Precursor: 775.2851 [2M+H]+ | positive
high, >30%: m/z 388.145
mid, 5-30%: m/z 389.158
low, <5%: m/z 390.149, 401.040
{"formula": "C20H19F2N3O3", "precursor_ion": "C40H39F4N6O6+", "instrument": "Bruker timsTOF Pro 2", "collision_energy": "20 eV", "ccs": "261.4"}
